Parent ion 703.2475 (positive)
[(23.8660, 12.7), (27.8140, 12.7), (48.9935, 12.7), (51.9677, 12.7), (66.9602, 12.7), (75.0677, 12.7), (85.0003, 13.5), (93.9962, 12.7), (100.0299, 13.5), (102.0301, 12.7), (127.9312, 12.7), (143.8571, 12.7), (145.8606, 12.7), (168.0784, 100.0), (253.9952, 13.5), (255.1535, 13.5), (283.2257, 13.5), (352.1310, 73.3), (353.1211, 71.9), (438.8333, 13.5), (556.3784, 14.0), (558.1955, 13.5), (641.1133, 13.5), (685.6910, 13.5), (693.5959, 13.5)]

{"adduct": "[2M+H]+", "formula": "C17H16F3N3O2", "precursor_ion": "C34H33F6N6O4+", "rdbe": "10", "smiles": "O=C(NC1(C(F)(F)F)CCc2ccccc21)c1cc2n(n1)CCCO2", "instrument": "Bruker timsTOF Pro 2", "collision_energy": "20/40/60 eV combined", "ccs": "237.1"}
